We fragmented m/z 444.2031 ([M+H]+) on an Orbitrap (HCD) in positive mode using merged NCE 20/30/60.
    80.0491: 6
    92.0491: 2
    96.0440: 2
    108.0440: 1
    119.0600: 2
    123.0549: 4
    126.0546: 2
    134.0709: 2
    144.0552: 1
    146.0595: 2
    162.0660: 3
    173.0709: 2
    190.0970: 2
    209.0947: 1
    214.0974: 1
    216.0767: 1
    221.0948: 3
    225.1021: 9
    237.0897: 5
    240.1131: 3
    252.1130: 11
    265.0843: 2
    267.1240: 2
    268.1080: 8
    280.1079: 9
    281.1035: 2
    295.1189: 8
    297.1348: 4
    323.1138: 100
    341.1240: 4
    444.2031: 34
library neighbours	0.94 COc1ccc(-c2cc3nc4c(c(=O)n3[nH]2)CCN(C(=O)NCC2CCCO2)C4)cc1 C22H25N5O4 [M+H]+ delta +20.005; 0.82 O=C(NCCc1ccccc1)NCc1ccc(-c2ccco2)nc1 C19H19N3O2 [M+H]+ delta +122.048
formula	C25H25N5O3
fragments	323.1138 C17H15N4O3+; 297.1348 C16H17N4O2+; 295.1189 C16H15N4O2+; 280.1079 C16H14N3O2+; 268.1080 C15H14N3O2+; 252.1130 C15H14N3O+; 240.1131 C14H14N3O+; 162.0660 C8H8N3O+
smiles	COc1ccc(-c2cc3nc4c(c(=O)n3[nH]2)CCN(C(=O)Nc2ccc(C)cc2C)C4)cc1
